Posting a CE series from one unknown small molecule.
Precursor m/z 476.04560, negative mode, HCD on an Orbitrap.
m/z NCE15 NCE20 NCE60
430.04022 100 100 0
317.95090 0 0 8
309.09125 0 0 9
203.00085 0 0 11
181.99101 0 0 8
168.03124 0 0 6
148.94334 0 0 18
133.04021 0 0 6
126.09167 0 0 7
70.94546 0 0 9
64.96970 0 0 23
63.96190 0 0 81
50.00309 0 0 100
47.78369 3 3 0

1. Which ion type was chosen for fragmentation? [M+HCOO]-
2. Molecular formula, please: C17H19Cl2N3O4S
3. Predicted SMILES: O=c1c(Cl)c(Cl)cnn1-c1ccc(S(=O)(=O)NC2CCC(CO)CC2)cc1
